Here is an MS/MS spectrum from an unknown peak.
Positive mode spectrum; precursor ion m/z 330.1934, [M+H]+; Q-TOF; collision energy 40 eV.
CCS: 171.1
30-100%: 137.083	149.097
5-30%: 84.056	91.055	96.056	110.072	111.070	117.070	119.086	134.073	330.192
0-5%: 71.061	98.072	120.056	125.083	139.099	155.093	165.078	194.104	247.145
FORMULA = C17H23N5O2
GROUPS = amide, methoxy, secondary amine, benzene ring
SMILES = COc1ccc(C)cc1CCNC(=O)C1Cn2c(C)nnc2CN1
NAME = N-[2-(2-methoxy-5-methylphenyl)ethyl]-3-methyl-5H,6H,7H,8H-[1,2,4]triazolo[4,3-a]pyrazine-6-carboxamide
